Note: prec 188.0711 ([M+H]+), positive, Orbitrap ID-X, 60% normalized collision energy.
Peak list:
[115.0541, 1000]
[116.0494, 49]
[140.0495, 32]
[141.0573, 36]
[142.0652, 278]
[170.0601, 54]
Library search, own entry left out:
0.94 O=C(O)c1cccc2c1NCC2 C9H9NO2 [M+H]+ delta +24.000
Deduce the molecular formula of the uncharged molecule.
C11H9NO2
Does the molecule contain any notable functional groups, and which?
carboxylic acid, benzene ring, pyridine
SMILES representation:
Cc1ccc2cccc(C(=O)O)c2n1
Proper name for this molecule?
2-methylquinoline-8-carboxylic Acid
